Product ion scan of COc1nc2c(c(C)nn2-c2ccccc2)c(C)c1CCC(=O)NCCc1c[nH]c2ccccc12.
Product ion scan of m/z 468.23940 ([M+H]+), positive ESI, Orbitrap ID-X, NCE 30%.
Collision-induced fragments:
144.08063:61 [C10H10N+] 161.10724:4 [C10H13N2+] 252.11272:2 [C15H14N3O+] 266.12897:100 [C16H16N3O+] 294.12415:3 [C17H16N3O2+] 308.13956:78 [C18H18N3O2+] 325.16589:12 [C18H21N4O2+] 468.23926:31 [C28H30N5O2+]
